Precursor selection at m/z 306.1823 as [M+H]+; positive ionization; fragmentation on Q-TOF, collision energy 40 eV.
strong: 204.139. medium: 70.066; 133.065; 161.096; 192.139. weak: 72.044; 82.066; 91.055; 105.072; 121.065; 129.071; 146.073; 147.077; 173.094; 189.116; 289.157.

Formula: C16H23N3O3
Smiles: COc1cccc(C2CCN(CCC(=O)NC(N)=O)CC2)c1
